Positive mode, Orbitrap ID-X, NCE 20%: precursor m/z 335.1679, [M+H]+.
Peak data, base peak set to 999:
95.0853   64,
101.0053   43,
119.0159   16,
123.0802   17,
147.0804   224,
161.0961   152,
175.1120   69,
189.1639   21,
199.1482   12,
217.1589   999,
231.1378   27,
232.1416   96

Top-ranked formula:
C19H26O3S
Compound:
Ues7BS5jmk
Report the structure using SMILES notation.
CSC=CC(=O)OC1CCC2=CC(=O)C(=C(C)C)CC2(C)C1C
What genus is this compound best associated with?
Petasites
